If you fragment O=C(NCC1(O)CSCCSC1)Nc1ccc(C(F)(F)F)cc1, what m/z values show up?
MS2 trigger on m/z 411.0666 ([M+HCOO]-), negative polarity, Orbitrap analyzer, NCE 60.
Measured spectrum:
Product m/z, intensity, ion
41.9980, 69, CNO-
58.9955, 18, C2H3S-
100.0221, 5, 
160.0371, 100, 
204.0148, 9, 
